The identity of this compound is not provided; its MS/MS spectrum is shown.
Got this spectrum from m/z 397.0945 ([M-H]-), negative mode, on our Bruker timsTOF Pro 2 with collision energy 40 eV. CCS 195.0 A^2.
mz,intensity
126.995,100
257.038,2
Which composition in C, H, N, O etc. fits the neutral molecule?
C21H19ClN2O4
What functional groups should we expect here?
amide; lactam; benzene ring; furan; aryl chloride
Top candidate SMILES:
CN1CCC(NC(=O)c2oc3ccccc3c2COc2ccccc2Cl)C1=O
